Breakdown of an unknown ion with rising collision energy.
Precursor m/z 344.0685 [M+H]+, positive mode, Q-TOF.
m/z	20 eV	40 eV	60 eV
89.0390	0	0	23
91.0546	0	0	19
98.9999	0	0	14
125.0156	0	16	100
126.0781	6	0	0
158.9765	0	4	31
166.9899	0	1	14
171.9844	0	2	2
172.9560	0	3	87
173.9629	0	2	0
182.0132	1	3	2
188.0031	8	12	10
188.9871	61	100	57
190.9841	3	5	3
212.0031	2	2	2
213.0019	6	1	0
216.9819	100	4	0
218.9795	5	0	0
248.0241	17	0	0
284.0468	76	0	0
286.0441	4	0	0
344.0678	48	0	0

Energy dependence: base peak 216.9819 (C9H7Cl2O2+) at low CE -> 125.0156 (C7H6Cl+) at high CE.
Q: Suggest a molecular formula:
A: C13H15Cl2N5O2
Q: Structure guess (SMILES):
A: COC(=O)C(c1ccc(Cl)c(Cl)c1)N(C)Cc1nnn(C)n1
